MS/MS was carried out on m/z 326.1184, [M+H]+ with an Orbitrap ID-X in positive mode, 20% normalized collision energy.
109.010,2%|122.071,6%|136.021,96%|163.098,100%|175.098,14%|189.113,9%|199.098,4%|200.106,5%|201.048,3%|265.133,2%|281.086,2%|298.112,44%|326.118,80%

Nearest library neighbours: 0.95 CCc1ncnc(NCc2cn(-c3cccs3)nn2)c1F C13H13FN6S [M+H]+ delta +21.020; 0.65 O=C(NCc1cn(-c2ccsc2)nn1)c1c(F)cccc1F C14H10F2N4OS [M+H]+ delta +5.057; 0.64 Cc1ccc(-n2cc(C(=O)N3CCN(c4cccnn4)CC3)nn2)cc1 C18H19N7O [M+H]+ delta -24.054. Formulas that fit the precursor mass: C12H24NO5PS (-0.5 ppm), C15H15N7S (+0.5 ppm), C6H19Cl2F2N9 (+0.8 ppm), C19H16FNO3 (-0.9 ppm), C12H13F2N7O2 (+3.8 ppm); 28 CHNOPSFCl formulas within 5 ppm. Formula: C15H15N7S. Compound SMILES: c1ccsc1-n1cc(CNc2cc(C)nc3cc(C)nn23)nn1.
